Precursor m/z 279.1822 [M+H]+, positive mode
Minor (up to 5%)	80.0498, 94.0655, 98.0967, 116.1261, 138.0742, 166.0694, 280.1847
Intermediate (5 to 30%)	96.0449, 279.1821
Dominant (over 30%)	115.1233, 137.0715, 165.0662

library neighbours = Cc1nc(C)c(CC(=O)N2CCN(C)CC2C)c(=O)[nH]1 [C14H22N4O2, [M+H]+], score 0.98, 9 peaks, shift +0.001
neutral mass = 278.1743
candidate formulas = C14H22N4O2 (+2.3 ppm), C12H27N2O3P (-3.6 ppm), C14H30OS2 (+4.0 ppm), C13H26O6 (+7.1 ppm); 8 CHNOPSFCl formulas within 10 ppm
formula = C14H22N4O2
groups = amide; secondary amine; piperazine; pyrimidine
smiles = Cc1nc(C)c(CC(=O)N2CC(C)NC(C)C2)c(=O)[nH]1
instrument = Bruker timsTOF Pro 2
collision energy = 20/40/60 eV combined
ccs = 163.1
